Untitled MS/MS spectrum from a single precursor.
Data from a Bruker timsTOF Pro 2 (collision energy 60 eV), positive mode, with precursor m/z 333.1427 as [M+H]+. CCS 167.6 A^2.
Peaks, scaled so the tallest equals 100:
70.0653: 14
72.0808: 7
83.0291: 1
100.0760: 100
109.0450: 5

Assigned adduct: [M+H]+. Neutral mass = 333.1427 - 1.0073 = 332.1354 Da.
Tolerance 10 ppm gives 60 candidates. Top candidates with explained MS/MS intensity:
C10H17FN8O4 -0.8 ppm, 100%
C15H19F3N2O3 +1.9 ppm, 100%
C11H18F2N8S +3.3 ppm, 100%
C9H24N4O7S -3.5 ppm, 100%
C13H16F4N6 -5.5 ppm, 100%
Fragment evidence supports C15H19F3N2O3 and C13H16F4N6 equally; accepted formula C15H19F3N2O3 at +1.9 ppm with RDBE 6.
Can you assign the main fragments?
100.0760 C5H10NO+, loss of C10H10F3NO2; methylene-morpholinium
72.0808 C4H10N+, loss of C11H10F3NO3
70.0653 C4H8N+, loss of C11H12F3NO3
Substructures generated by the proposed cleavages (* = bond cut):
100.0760 *CN1CCOCC1
The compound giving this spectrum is N-methyl-2-(morpholin-4-yl)-N-{[2-(trifluoromethoxy)phenyl]methyl}acetamide, C15H19F3N2O3, SMILES CN(Cc1ccccc1OC(F)(F)F)C(=O)CN1CCOCC1.
